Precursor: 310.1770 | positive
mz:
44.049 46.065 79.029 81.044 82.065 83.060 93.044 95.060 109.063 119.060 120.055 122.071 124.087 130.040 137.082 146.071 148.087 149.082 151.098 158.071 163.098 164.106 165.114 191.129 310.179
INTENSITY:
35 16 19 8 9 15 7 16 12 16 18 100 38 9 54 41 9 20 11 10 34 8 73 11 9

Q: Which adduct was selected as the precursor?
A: [M+H]+
Q: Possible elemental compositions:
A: C15H29ClFNS (+1.3 ppm), C16H19N7 (-1.5 ppm), C13H28NO5P (-2.5 ppm), C15H23N3O4 (+2.8 ppm), C13H28FN3S2 (-3.7 ppm); 10 CHNOPSFCl formulas within 5 ppm
Q: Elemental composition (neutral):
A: C16H19N7
Q: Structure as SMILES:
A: CN(C)c1ccc(N2CCN(c3cnccc3C#N)CC2)nn1
Q: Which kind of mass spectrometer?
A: Orbitrap ID-X
Q: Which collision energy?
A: 60% (normalized)
